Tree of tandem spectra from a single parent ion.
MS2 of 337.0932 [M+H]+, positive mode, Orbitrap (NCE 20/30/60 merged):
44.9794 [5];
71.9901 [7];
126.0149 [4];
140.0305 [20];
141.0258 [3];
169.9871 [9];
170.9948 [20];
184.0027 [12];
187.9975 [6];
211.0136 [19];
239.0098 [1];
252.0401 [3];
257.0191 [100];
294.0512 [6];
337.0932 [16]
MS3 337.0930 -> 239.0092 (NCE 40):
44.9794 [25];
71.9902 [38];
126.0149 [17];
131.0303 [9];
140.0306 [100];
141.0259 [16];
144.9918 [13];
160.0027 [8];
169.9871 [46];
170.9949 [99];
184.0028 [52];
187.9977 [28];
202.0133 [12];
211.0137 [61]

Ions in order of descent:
C15H15F2N4OS+ -(C5H10N2)-> C10H5F2N2OS+
formula: C15H14F2N4OS
smiles: CC(C#N)CN(C)C(=O)c1csc(Nc2cc(F)cc(F)c2)n1
